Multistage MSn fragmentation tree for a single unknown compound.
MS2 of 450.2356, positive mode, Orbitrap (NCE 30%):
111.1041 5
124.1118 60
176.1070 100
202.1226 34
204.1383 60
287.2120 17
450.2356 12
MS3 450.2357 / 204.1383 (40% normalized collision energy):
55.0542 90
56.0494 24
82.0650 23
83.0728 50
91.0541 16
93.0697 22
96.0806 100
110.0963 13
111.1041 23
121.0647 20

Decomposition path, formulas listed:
C24H31F3N3O2+, minus C11H13F3N2O gives C13H18NO+
{"adduct": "[M+H]+", "formula": "C24H30F3N3O2", "smiles": "C1CN(C2CCN(CCOc3ccccc3)CC2)CCC1Oc1ccc(C(F)(F)F)cn1"}
